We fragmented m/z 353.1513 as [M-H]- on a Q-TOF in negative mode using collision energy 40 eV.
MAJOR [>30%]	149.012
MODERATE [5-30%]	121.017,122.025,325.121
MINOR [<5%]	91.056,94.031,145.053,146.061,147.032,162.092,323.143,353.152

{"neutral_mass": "354.1580", "fragments": "325.121 C18H17N2O4-, 162.092 C10H12NO-, 149.012 C7H3NO3-, 122.025 C6H4NO2-, 121.017 C6H3NO2-", "neutral_losses": "C2H4 (ethylene) to 325.121", "formula": "C20H22N2O4", "rdbe": "11", "smiles": "CCN(CC(=O)Nc1ccc2c(c1)OCCO2)C(=O)c1cccc(C)c1"}
